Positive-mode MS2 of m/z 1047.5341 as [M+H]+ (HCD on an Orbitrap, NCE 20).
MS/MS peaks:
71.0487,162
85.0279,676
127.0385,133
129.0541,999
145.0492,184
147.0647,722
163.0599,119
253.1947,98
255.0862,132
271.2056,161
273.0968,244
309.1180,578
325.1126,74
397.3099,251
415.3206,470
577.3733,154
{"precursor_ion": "C51H83O22+", "formula": "C51H82O22", "class": "Lipids and lipid-like molecules / Steroids and steroid derivatives", "np_class": "Terpenoids / Steroids", "groups": "alcohol, glycoside, steroid-type tetracycle", "smiles": "CC1CCC2(OC1)OC1CC3C4CC=C5CC(OC6OC(CO)C(OC7OC(CO)C(O)C(OC8OC(CO)C(O)C(O)C8O)C7O)C(O)C6OC6OC(C)C(O)C(O)C6O)CCC5(C)C4CCC3(C)C1C2C", "name": "Zingiberen newsaponin"}
